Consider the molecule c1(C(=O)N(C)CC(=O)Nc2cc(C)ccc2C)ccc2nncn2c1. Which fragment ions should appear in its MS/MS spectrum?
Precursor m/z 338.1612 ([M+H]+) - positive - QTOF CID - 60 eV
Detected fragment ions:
- (92.037, 11)
- (93.045, 8)
- (118.040, 31) (C6H4N3+)
- (119.048, 100) (C8H7O+)
- (120.056, 30) (C6H6N3+)
- (132.056, 8)
- (146.036, 9) (C7H4N3O+)
- (148.052, 16) (C7H6N3O+)
